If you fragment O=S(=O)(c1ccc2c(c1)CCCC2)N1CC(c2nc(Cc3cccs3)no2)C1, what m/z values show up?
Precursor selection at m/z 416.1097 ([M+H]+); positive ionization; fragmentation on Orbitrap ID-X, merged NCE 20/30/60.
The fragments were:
+++ > 30 %: 97.010 [C5H5S+],139.032 [C6H7N2S+],159.091,193.043 [C9H9N2OS+]
++ 5–30 %: 55.018,79.021,91.054 [C7H7+],99.013,112.021 [C5H6NS+],116.062 [C9H8+],129.070 [C10H9+],131.085 [C10H11+],149.096,192.035 [C9H8N2OS+],195.047 [C10H11O2S+],205.043 [C10H9N2OS+],221.062 [C10H11N3OS+],416.111 [C20H22N3O3S2+]
+ ≤ 5 %: 140.016 [C6H6NOS+],224.074 [C11H14NO2S+]
